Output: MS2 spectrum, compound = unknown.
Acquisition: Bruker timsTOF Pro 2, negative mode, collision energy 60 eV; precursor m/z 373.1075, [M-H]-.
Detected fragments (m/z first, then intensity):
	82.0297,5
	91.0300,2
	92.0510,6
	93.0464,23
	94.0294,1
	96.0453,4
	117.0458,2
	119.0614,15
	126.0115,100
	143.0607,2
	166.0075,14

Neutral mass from [M-H]-: 373.1075 + 1.0073 = 374.1148 Da.
formula_candidates=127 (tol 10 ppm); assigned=C18H19ClN4O3; error=+0.6 ppm; rdbe=11
Can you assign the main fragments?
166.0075 C8H5ClNO-, loss of C10H13N3O2
126.0115 C6H5ClN-, loss of C12H13N3O3
119.0614 C7H7N2-, loss of C11H11ClN2O3
93.0464 C5H5N2-, loss of C13H13ClN2O3
92.0510 C6H6N-, loss of C12H12ClN3O3
Substructures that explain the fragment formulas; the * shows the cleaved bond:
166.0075 *CC(=O)Nc1ccc(Cl)cc1
126.0115 *Nc1ccc(Cl)cc1
92.0510 *Nc1ccc(*)cc1
Answer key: 6-(4-{[(4-chlorophenyl)carbamoyl]methyl}piperazin-1-yl)pyridine-2-carboxylic acid (C18H19ClN4O3); SMILES O=C(CN1CCN(c2cccc(C(=O)O)n2)CC1)Nc1ccc(Cl)cc1
